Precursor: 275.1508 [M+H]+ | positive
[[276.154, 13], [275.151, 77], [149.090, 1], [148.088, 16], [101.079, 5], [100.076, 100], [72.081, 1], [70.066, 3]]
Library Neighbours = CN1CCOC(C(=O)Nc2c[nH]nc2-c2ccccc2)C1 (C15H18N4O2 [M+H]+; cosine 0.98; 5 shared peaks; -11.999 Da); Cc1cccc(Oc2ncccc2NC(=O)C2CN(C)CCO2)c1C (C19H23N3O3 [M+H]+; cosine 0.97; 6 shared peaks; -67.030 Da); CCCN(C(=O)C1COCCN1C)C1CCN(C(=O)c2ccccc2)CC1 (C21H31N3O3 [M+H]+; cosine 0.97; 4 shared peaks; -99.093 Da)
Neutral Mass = 274.1430
Formula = C14H18N4O2
Fragments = 148.088 C8H10N3+; 100.076 C5H10NO+; 70.066 C4H8N+
Groups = amide; tertiary amine; benzene ring; morpholine; pyrazole
Name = 4-methyl-N-(6-methyl-1H-indazol-5-yl)morpholine-2-carboxamide
Smiles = Cc1cc2[nH]ncc2cc1NC(=O)C1CN(C)CCO1
Instrument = Bruker timsTOF Pro 2
Collision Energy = 20 eV
Ccs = 176.0
